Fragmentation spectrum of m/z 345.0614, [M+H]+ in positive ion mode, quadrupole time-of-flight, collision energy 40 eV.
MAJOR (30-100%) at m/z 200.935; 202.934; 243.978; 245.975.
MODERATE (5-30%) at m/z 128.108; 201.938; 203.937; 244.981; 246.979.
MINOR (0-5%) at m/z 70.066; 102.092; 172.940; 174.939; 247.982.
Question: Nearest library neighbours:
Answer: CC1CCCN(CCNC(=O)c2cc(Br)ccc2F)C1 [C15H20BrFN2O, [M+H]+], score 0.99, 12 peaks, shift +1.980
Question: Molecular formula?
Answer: C14H18BrFN2O2
Question: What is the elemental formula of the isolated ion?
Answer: C14H19BrFN2O2+
Question: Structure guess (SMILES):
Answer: CC1COCCN1CCNC(=O)c1cccc(F)c1Br
